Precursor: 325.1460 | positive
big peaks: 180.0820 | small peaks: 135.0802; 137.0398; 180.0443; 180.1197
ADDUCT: [M+H]+
FORMULA: C18H17FN4O
FRAGMENTS: 180.0820 C10H11FNO+
SMILES: c1(-c2cn(CCNC(=O)c3cccc(C)c3F)nn2)ccccc1
INSTRUMENT: Orbitrap ID-X
COLLISION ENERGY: 20% (normalized)
